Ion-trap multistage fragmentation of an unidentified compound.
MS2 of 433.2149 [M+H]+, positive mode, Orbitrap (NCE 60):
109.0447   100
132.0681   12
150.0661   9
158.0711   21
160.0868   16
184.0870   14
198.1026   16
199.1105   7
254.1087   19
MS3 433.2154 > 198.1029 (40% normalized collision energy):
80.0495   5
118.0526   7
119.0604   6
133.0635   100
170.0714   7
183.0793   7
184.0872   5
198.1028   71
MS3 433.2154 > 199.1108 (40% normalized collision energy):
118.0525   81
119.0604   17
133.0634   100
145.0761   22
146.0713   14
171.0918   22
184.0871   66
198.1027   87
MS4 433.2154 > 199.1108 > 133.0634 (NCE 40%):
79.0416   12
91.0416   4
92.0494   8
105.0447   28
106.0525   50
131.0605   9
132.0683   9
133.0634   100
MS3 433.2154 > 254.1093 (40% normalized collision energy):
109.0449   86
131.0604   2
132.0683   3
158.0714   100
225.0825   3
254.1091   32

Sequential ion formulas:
C24H26FN6O+ -(C12H14FN3O)-> C12H12N3+
C24H26FN6O+ -(C9H13N3O)-> C15H13FN3+
{"formula": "C24H25FN6O", "smiles": "C1(N(C)c2nccc(=O)[nH]2)CCN(c2nc3ccccc3n2Cc2ccc(F)cc2)CC1", "name": "Mizolastine"}
